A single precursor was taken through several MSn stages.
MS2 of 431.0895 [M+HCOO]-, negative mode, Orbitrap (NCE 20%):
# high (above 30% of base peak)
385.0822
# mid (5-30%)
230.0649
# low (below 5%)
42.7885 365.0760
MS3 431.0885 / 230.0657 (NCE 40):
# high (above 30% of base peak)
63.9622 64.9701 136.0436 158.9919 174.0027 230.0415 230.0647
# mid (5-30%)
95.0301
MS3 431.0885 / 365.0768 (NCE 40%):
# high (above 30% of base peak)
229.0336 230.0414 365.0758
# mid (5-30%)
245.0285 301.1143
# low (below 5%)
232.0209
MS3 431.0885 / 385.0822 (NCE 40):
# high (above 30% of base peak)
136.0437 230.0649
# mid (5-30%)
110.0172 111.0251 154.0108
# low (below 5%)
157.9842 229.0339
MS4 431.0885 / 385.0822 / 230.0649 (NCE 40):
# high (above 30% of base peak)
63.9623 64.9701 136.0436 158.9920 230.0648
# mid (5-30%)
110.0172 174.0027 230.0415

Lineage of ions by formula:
C18H18F3N2O5S-, minus C8H5F2NO3 gives C10H13FNO2S-
C18H18F3N2O5S-, minus CH3FO2 gives C17H15F2N2O3S-
C18H18F3N2O5S-, minus CH2O2 gives C17H16F3N2O3S-
Formula:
C17H17F3N2O3S
Output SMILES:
CCC(C)NS(=O)(=O)c1ccc(F)c(C(=O)Nc2ccc(F)c(F)c2)c1
